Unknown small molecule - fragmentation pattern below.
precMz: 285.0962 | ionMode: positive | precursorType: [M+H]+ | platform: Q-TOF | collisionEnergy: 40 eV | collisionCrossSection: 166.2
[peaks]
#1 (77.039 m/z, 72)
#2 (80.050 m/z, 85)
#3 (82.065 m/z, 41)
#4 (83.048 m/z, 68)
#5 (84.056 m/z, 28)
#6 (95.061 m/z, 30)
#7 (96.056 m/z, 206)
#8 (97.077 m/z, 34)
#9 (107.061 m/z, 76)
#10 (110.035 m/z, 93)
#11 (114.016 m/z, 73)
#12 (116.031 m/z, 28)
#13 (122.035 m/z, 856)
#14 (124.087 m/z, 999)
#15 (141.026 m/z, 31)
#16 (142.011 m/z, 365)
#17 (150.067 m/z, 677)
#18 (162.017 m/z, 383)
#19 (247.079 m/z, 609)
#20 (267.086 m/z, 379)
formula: C12H11F3N4O
smiles: O=C(Nc1cc(C2CC2)n[nH]1)c1ccc(C(F)(F)F)[nH]1
